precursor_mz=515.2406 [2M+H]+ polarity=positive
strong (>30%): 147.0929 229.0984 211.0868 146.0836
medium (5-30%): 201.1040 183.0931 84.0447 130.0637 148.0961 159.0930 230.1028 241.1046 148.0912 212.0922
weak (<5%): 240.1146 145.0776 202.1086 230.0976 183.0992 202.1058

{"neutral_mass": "257.1164", "formula": "C14H15N3O2", "precursor_ion": "C28H31N6O4+", "fragments": "229.0984 C13H13N2O2+; 211.0868 C13H11N2O+; 147.0929 C9H11N2+", "rdbe": "9", "smiles": "Cc1cc2cc(NC(=O)C3CNC(=O)C3)ccc2[nH]1", "name": "N-(2-methyl-1H-indol-5-yl)-5-oxopyrrolidine-3-carboxamide", "instrument": "Bruker timsTOF Pro 2", "collision_energy": "60 eV", "ccs": "221.2"}
